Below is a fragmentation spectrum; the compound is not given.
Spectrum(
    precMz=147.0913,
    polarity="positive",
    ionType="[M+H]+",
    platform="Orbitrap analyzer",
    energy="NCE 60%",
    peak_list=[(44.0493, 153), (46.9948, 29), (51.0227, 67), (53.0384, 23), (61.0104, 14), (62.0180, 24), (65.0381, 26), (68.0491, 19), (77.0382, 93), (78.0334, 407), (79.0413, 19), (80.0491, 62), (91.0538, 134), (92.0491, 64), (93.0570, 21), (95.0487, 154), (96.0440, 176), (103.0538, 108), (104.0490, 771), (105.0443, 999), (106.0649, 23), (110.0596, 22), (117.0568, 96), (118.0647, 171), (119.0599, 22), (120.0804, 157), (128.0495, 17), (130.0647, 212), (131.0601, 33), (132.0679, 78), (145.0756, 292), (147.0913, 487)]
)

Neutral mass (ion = [M+H]+): 147.0913 - 1.0073 = 146.0840 Da.
Just C9H10N2 matches inside 5 ppm; mass error -2.6 ppm, RDBE 6.
Here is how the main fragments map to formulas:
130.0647 C9H8N+, loss of ammonia (H3N)
118.0647 C8H8N+, loss of CH3N
105.0443 C6H5N2+, loss of C3H6
104.0490 C7H6N+, loss of C2H5N
78.0334 C5H4N+, loss of C4H7N
Assign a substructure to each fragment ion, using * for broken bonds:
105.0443 *N=C(*)c1cccnc1
78.0334 *c1cccnc1
Pretty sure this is Myosmine, C9H10N2, SMILES C1CCN=C1c1cccnc1.
Positional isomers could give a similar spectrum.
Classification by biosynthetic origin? Alkaloids > Nicotinic acid alkaloids > Pyridine alkaloids
